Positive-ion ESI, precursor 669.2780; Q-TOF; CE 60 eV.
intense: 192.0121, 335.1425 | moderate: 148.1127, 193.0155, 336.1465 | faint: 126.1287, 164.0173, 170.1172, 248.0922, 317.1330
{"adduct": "[2M+H]+", "formula": "C17H22N2O3S", "smiles": "CCCC1(CO)CCN(C(=O)c2coc(-c3csc(C)n3)c2)C1"}
